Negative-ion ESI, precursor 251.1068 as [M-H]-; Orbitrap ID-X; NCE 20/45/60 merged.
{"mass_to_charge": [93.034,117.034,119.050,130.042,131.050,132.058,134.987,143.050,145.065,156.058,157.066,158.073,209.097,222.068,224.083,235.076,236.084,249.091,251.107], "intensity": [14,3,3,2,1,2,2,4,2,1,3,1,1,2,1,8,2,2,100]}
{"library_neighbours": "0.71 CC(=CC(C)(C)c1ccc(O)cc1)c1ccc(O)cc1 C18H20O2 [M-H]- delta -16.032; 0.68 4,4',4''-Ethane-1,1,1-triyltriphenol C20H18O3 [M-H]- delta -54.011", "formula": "C17H16O2", "name": "(-)-nyasol", "smiles": "C=CC(C=Cc1ccc(O)cc1)c1ccc(O)cc1", "reported_from": "Anemarrhena asphodeloides, Hypoxis angustifolia, Drimiopsis burkei, Asparagus cochinchinensis and 4 more"}
